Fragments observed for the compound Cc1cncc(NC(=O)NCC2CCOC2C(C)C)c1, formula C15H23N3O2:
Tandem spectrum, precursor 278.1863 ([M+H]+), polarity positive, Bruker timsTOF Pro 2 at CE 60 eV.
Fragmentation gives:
major (above 30% of base peak)	135.0559 [C7H7N2O+]
moderate (5-30%)	80.0496 [C5H6N+]; 82.0651 [C5H8N+]; 92.0499 [C6H6N+]; 107.0608 [C6H7N2+]; 109.0766 [C6H9N2+]; 119.0247 [C6H3N2O+]
minor (below 5%)	91.0296 [C5H3N2+]
CCS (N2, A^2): 175.5
